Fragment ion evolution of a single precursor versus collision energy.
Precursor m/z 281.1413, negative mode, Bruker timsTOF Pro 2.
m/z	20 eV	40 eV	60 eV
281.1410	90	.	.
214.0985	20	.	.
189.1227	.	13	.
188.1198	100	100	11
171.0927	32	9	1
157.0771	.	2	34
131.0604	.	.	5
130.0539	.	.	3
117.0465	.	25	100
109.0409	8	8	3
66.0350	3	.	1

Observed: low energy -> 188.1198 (C11H14N3-) base peak; high energy -> 117.0465 (C7H5N2-) base peak.
Adduct: [M-H]-
Fragments: 214.0985 C12H12N3O-, 188.1198 C11H14N3-, 171.0927 C11H11N2-, 157.0771 C10H9N2-, 117.0465 C7H5N2-
Formula: C16H18N4O
Smiles: CC(C)C(NC(=O)c1ccc[nH]1)c1nc2ccccc2[nH]1
